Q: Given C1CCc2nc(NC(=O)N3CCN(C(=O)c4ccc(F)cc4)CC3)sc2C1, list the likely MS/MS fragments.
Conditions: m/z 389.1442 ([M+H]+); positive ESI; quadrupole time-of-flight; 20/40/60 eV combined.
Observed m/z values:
(95.029 45) <C6H4F+> / (123.025 240) <C7H4FO+> / (138.997 29) / (153.012 64) <C6H5N2OS+> / (181.044 999) / (183.040 61) / (209.109 323) <C11H14FN2O+> / (389.144 21) <C19H22FN4O2S+>
